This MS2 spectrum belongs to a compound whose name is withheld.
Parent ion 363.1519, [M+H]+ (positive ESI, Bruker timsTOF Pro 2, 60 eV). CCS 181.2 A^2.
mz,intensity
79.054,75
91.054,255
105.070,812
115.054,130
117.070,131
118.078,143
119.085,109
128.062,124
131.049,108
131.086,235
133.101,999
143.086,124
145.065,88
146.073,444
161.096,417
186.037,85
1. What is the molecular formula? C19H20F2N2O3
2. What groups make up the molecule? amide, benzene ring, pyridine
3. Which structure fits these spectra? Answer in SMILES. Cc1cc(C)c2c(c1)C(NC(=O)c1cccnc1OCC(F)F)CCO2
